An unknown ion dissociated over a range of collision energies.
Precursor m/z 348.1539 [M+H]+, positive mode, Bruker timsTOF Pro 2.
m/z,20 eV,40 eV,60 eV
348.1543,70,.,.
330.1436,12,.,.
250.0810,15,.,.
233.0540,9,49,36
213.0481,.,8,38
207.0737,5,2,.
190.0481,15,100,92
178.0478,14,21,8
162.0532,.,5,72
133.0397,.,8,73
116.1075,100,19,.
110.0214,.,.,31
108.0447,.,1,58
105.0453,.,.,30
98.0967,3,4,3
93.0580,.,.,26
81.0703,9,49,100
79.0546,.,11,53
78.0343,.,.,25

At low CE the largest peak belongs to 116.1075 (C6H14NO+); by high CE, 81.0703 (C6H9+) is largest.
Label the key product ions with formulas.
330.1436 C15H19F3N3O2+, 250.0810 C9H11F3N3O2+, 233.0540 C9H8F3N2O2+, 190.0481 C8H7F3NO+, 178.0478 C7H7F3NO+, 162.0532 C7H7F3N+, 133.0397 C7H5N2O+, 116.1075 C6H14NO+
What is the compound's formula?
C15H20F3N3O3
What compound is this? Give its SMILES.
c1(OCC(F)(F)F)ccc(CNC(=O)NC2CCC(CO)C2)cn1
Annotated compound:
3-[(1S,3R)-3-(hydroxymethyl)cyclopentyl]-1-{[6-(2,2,2-trifluoroethoxy)pyridin-3-yl]methyl}urea
